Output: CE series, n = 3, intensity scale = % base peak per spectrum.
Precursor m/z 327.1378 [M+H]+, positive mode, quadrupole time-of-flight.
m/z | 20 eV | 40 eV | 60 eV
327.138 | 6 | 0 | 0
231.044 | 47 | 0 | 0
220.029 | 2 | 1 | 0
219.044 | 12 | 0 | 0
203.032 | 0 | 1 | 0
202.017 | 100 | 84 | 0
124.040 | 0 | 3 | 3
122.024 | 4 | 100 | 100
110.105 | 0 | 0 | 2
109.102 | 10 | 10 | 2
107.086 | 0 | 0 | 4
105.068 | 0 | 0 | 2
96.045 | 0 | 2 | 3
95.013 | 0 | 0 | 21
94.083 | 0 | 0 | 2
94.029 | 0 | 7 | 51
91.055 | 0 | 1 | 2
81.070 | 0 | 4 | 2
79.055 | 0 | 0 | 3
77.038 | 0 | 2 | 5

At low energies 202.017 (C7H8NO4S+) dominates the spectrum; 122.024 (C6H4NO2+) does so at high energies.
{"formula": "C15H22N2O4S", "smiles": "CS(=O)(=O)NCc1ccc(C(=O)NCC2(C3CC3)CCC2)o1"}
